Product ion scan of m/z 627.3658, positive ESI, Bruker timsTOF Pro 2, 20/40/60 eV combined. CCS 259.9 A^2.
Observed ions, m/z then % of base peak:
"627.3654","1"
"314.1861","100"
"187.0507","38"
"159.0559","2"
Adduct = [2M+H]+
Formula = C18H23N3O2
Fragments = 314.1861 C18H24N3O2+; 187.0507 C10H7N2O2+
Smiles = CC(C)C1CCN(C(=O)c2cccc(-n3cc[nH]c3=O)c2)CC1
